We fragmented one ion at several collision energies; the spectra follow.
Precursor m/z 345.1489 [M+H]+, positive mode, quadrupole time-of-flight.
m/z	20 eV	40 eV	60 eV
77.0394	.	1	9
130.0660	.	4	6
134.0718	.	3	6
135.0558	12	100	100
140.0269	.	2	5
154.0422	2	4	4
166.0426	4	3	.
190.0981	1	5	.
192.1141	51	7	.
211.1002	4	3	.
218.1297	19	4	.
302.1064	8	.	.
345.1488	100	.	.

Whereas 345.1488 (C18H22ClN4O+) is the most intense fragment under gentle conditions, 135.0558 (C7H7N2O+) prevails under harsh ones.
1. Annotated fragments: 218.1297 C12H16N3O+, 135.0558 C7H7N2O+
2. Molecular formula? C18H21ClN4O
3. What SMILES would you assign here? O=C(c1n[nH]c2c1CCC2)N1CCCN(c2ccccc2Cl)CC1
